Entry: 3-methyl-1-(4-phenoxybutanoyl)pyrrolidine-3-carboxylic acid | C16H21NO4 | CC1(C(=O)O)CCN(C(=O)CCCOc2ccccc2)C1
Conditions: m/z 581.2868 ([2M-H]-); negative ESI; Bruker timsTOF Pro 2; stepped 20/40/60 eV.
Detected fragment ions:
**dominant (30-100%)** 290.1400
**intermediate (5-30%)** 128.0713 93.0334 196.0978
CCS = 240.3
